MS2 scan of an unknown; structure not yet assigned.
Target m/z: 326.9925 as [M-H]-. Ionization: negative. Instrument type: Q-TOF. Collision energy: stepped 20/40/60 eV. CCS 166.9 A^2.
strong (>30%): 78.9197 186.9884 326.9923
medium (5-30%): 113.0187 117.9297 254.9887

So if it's [M-H]-, the molecule itself is 326.9925 + 1.0073 = 327.9998 Da.
The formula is C11H13BrN4OS (+1.3 ppm, RDBE 7).
Major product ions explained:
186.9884 C6H8BrN2-, loss of C5H4N2OS
113.0187 C4H5N2S-, loss of C7H7BrN2O
78.9197 Br-, loss of C11H12N4OS; bromide
Annotation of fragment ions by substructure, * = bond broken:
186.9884 *c1[nH]nc(C(C)C)c1Br
113.0187 *Nc1ncc(C)s1
Hence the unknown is Cc1cnc(NC(=O)c2[nH]nc(C(C)C)c2Br)s1, corresponding to C11H13BrN4OS.
Exact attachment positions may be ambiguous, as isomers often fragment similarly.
